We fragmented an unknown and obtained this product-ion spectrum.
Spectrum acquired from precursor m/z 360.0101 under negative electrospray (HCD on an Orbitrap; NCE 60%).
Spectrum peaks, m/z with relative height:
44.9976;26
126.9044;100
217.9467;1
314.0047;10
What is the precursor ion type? [M+HCOO]-
Best-fit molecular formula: C12H14INO
Ring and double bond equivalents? 6
Candidate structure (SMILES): O=C(Nc1ccc(I)cc1)C1CCCC1
